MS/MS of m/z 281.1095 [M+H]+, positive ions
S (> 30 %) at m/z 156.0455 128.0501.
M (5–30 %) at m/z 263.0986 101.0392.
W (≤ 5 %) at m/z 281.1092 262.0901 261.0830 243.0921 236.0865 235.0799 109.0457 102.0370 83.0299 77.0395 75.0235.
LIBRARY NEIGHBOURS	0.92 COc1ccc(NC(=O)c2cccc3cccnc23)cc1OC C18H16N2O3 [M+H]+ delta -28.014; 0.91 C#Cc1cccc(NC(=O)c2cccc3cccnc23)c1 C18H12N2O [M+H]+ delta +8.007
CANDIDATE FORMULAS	C19H17Cl (+1.2 ppm), C16H18ClFO (-2.8 ppm), C17H13FN2O (+3.7 ppm), C7H11F3N8O (+5.1 ppm), C13H22Cl2O2 (+9.1 ppm); 30 CHNOPSFCl formulas within 10 ppm
FORMULA	C17H13FN2O
PRECURSOR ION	C17H14FN2O+
NEUTRAL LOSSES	H2O (water) to 263.0986
SMILES	Cc1cc(F)ccc1NC(=O)c1cccc2cccnc12
NAME	N-(4-fluoro-2-methylphenyl)quinoline-8-carboxamide
INSTRUMENT	Bruker timsTOF Pro 2
COLLISION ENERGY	stepped 20/40/60 eV
